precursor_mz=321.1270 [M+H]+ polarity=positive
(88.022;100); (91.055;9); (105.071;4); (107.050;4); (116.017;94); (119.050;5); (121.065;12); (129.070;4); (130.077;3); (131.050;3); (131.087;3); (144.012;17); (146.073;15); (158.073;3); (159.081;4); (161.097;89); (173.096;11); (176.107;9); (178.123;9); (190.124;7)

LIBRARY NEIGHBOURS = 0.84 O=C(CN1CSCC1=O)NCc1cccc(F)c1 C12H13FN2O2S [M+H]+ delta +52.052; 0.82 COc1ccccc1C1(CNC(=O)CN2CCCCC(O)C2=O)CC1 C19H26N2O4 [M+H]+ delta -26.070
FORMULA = C16H20N2O3S
DIAGNOSTIC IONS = 91.055 = benzyl/tropylium
RDBE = 8
GROUPS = amide, lactam, methoxy, thioether, benzene ring, pyrrolidine
SMILES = COc1cccc(C2CCCN2C(=O)CN2CSCC2=O)c1
INSTRUMENT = Bruker timsTOF Pro 2
COLLISION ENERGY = 40 eV
CCS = 169.6
